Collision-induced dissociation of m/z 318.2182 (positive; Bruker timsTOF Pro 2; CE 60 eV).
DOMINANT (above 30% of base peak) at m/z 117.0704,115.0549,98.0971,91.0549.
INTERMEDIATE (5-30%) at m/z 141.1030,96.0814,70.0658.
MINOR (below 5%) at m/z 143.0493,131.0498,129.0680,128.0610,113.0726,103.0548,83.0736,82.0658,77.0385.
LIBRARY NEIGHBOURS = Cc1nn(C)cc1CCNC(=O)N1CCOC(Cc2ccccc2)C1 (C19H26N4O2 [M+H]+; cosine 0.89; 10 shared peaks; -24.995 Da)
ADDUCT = [M+H]+
NEUTRAL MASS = 317.2103
CANDIDATE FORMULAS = C18H27N3O2 (+1.9 ppm), C16H32NO3P (-3.3 ppm), C16H26F3N3 (+9.6 ppm); 12 CHNOPSFCl formulas within 10 ppm
FORMULA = C18H27N3O2
PRECURSOR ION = C18H28N3O2+
DIAGNOSTIC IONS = 91.0549 = benzyl/tropylium
GROUPS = tertiary amine, urea, benzene ring, piperidine, morpholine
SMILES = c1ccc(CC2CN(C(=O)NC3CCN(C)CC3)CCO2)cc1
